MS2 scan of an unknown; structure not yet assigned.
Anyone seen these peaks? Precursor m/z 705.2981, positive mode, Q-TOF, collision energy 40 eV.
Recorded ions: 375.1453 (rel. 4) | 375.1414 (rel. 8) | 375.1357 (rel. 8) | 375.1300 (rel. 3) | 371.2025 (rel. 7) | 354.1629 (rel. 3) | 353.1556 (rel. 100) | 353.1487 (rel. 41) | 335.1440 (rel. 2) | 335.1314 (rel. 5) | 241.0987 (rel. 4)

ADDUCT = [2M+H]+
FORMULA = C17H24N2O4S
SMILES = O=C(O)CC1(CN2CCCN(S(=O)(=O)c3ccccc3)CC2)CC1
